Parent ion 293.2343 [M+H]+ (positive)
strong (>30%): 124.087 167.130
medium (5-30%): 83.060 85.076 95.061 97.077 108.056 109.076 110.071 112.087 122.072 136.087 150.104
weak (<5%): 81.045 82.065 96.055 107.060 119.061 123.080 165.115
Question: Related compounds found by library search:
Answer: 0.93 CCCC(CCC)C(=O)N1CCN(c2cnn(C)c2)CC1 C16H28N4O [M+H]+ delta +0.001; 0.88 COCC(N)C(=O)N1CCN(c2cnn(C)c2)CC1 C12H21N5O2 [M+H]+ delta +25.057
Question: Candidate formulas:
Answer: C13H29FN4O2 (-1.5 ppm), C16H28N4O (+2.4 ppm), C15H32O5 (+7.0 ppm), C13H32N4OS (-9.1 ppm); 7 CHNOPSFCl formulas within 10 ppm
Question: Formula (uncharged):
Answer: C16H28N4O
Question: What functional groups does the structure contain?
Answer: amide, piperazine, pyrazole
Question: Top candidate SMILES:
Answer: CCCC(C(=O)N1CCN(c2cnn(C)c2)CC1)C(C)C
Question: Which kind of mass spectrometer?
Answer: Bruker timsTOF Pro 2
Question: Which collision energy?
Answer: 40 eV
Question: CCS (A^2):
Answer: 176.2
